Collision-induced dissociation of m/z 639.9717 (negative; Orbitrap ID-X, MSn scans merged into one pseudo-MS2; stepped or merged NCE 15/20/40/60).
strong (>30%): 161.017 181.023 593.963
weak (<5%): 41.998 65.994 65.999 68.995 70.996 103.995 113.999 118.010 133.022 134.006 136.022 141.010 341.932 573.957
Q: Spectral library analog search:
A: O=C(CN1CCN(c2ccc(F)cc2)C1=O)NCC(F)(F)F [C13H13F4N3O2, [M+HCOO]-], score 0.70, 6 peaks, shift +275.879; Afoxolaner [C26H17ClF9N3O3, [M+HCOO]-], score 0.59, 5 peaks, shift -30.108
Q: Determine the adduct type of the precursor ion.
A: [M+HCOO]-
Q: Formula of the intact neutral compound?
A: C20H14Cl3F6N3O3S
Q: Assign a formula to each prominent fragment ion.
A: 593.963 C20H13Cl3F6N3O3S-; 161.017 C5H3F2N2O2-; 136.022 C7H6NS-
Q: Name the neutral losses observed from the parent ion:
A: CH2O2 (formic acid from the adduct) to 593.963
Q: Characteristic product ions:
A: 41.998 = cyanate
Q: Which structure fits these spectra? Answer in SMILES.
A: C1(c2cc(Cl)c(Cl)c(Cl)c2)(C(F)(F)F)CC(c2cc(C)c(C(=O)NCC(=O)NCC(F)(F)F)s2)=NO1
Q: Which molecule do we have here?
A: Lotilaner
